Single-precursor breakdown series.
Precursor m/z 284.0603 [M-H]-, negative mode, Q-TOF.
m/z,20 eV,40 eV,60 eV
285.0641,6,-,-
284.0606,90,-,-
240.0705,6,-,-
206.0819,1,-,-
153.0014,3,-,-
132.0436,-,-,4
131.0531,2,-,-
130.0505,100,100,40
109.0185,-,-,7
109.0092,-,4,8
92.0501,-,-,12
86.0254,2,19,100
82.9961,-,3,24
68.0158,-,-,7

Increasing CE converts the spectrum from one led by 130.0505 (C5H8NO3-) to one led by 86.0254 (C3H4NO2-).
Determine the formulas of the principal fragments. 130.0505 C5H8NO3-, 86.0254 C3H4NO2-, 82.9961 C4H3S-. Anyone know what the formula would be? C12H15NO5S. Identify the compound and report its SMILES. O=C(O)CC(NC(=O)C1COCCO1)c1cccs1.
